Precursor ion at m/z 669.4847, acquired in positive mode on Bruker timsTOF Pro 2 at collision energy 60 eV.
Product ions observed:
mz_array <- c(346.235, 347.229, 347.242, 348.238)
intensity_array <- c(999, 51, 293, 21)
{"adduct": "[2M+Na]+", "formula": "C19H33NO3", "fragments": "346.235 C19H33NNaO3+", "rdbe": "4"}
